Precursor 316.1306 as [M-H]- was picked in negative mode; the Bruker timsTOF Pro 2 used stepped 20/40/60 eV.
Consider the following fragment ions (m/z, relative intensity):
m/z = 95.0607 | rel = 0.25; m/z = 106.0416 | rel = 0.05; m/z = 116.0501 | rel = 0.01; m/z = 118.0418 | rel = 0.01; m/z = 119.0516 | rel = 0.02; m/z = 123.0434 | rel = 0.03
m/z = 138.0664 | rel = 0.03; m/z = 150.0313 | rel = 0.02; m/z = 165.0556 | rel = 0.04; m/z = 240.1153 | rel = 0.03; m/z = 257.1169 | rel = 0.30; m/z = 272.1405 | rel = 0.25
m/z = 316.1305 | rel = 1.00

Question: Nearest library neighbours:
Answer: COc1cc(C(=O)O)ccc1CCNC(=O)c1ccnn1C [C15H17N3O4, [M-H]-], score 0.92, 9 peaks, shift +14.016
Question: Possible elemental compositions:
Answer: C16H19N3O4 (+1.0 ppm), C11H20ClN7O2 (+3.7 ppm), C14H16FN7O (-6.8 ppm); 41 CHNOPSFCl formulas within 10 ppm
Question: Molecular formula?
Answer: C16H19N3O4
Question: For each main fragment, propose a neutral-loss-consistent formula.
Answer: 272.1405 C15H18N3O2-, 165.0556 C9H9O3-, 138.0664 C6H8N3O-, 106.0416 C5H4N3-, 95.0607 C5H7N2-
Question: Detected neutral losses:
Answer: CO2 (carbon dioxide) to 272.1405
Question: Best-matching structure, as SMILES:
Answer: COc1cc(C(=O)O)ccc1CCNC(=O)c1cc(C)nn1C
